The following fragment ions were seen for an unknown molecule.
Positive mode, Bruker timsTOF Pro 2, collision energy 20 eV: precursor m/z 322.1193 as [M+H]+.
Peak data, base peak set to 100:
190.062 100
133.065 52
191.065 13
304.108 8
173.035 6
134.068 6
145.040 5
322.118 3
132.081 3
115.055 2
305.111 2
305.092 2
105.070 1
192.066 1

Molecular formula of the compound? C18H15N3O3. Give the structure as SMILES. O=C(NC1c2ccccc2CC1O)c1nc2ccccc2c(=O)[nH]1.
